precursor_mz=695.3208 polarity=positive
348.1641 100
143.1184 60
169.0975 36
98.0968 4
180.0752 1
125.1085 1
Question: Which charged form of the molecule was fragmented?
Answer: [2M+H]+
Question: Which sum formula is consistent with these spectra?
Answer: C14H20F3N5O2
Question: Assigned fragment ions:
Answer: 348.1641 C14H21F3N5O2+, 169.0975 C8H13N2O2+, 143.1184 C7H15N2O+, 98.0968 C6H12N+
Question: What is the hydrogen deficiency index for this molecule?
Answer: 6
Question: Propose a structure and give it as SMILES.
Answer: c1nn(CC)c(C(F)(F)F)c1NC(=O)NC1CCCN(CC)C1=O
Question: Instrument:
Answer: Bruker timsTOF Pro 2
Question: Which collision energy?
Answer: 20/40/60 eV combined
Question: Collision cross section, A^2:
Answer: 245.2
